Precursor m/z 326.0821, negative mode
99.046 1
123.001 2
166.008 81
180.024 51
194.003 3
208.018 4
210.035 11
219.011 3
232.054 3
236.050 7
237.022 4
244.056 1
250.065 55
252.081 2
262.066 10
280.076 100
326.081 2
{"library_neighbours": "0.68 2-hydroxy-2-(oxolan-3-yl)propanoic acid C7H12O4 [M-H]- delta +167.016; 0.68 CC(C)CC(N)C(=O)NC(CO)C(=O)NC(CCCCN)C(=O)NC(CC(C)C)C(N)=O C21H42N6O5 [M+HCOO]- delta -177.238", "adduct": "[M+HCOO]-", "neutral_mass": "281.0834", "formula": "C12H15N3O3S", "precursor_ion": "C13H16N3O5S-", "fragments": "280.076 C12H14N3O3S-, 262.066 C12H12N3O2S-, 250.065 C11H12N3O2S-, 236.050 C10H10N3O2S-, 210.035 C8H8N3O2S-, 208.018 C8H6N3O2S-, 180.024 C7H6N3OS-, 166.008 C6H4N3OS-", "rdbe": "7", "smiles": "Cc1nsc2ncn(CC(O)C3(O)CCC3)c(=O)c12", "instrument": "Bruker timsTOF Pro 2", "collision_energy": "20 eV", "ccs": "171.6"}
